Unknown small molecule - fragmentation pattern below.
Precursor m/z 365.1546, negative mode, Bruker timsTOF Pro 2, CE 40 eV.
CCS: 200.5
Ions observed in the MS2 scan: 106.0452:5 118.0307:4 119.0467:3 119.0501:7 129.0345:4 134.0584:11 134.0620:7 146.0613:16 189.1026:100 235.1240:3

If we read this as [M-H]-, the neutral should be 365.1546 + 1.0073 = 366.1619 Da.
Of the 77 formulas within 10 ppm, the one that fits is C16H20F2N6O2 (+0.8 ppm, RDBE 9).
Subformula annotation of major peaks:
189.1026 C11H13N2O-, loss of C5H6F2N4O
146.0613 C9H8NO-, loss of C7H11F2N5O
129.0345 C9H5O-, loss of C7H14F2N6O
119.0501 C8H7O-, loss of C8H12F2N6O
These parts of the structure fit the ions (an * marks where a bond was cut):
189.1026 *Oc1ccc(CN2CCN(*)CC2)cc1
119.0501 *COc1ccc(C*)cc1
What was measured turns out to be O=C(Cn1cnnn1)N1CCN(Cc2ccc(OCC(F)F)cc2)CC1, i.e. C16H20F2N6O2.
